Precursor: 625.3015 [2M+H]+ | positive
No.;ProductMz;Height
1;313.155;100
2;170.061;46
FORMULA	C18H20N2O3
FRAGMENTS	313.155 C18H21N2O3+; 170.061 C11H8NO+
SMILES	C1N(C(=O)c2c[nH]cc2-c2ccccc2)CC(C)C1(C)C(=O)O
INSTRUMENT	Bruker timsTOF Pro 2
COLLISION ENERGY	stepped 20/40/60 eV
CCS	246.6
